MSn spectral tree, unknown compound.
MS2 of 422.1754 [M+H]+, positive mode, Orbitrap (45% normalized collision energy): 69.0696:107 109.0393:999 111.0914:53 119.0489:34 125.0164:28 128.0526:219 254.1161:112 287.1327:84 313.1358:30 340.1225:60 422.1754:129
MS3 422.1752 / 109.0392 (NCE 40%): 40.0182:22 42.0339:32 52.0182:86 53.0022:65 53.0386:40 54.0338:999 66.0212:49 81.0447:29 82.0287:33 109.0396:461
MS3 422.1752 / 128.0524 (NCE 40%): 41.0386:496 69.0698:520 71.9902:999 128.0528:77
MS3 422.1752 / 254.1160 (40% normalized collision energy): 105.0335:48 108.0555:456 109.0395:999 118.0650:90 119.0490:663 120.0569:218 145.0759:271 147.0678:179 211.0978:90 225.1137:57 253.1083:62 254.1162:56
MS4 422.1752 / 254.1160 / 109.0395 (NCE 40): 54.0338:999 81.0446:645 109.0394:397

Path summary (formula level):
C21H24N7OS+, minus C16H19N5S gives C5H5N2O+
1. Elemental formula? C21H23N7OS
2. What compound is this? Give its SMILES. Cc1cccc(-c2nc3sc(N4CCCCC4)nn3c2NC(=O)c2ccnn2C)c1
